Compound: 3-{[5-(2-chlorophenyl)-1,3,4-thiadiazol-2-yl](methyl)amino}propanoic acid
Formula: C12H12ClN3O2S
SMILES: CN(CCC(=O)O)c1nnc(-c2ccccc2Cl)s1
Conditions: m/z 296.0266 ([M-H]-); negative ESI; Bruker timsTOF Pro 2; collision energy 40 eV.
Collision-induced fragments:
151.0068 100
180.9762 2
192.0337 25
208.9815 3
224.0057 22
Collision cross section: 239.7
